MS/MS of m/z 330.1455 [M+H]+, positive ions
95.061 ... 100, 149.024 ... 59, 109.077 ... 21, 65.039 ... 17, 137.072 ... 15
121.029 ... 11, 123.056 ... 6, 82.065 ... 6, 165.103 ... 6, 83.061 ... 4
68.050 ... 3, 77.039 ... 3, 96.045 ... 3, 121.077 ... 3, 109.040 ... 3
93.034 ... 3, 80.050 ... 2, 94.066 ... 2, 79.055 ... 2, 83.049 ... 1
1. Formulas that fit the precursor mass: C12H22F3N3O2S (-0.8 ppm), C17H19N3O4 (+2.0 ppm), C17H22ClF2NO (+7.4 ppm), C8H18F3N9S (+7.4 ppm), C14H29ClFNS2 (-9.6 ppm); 46 CHNOPSFCl formulas within 10 ppm
2. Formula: C17H19N3O4
3. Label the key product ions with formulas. 149.024 C8H5O3+; 137.072 C7H9N2O+; 109.077 C6H9N2+; 95.061 C5H7N2+; 65.039 C5H5+
4. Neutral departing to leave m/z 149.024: C9H15N3O
5. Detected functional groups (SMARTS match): amide, benzene ring, pyrazole
6. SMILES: Cn1cc(C2OCCCC2NC(=O)c2cccc3c2OCO3)cn1
7. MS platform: Bruker timsTOF Pro 2
8. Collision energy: 60 eV
9. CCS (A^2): 178.3
